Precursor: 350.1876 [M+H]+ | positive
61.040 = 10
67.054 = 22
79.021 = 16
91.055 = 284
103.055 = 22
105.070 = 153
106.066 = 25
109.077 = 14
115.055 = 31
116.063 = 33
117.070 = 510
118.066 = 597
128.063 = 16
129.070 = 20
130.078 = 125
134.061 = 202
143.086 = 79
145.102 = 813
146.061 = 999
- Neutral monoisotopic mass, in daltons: 349.1790
- Neutral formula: C21H23N3O2
- Assign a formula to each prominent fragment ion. 146.061 C9H8NO+, 145.102 C11H13+, 118.066 C8H8N+
- Report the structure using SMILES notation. O=C1Cc2cc(CNC(=O)NC3CCCCc4ccccc43)ccc2N1
- Instrument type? Orbitrap ID-X
- Energy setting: NCE 60%
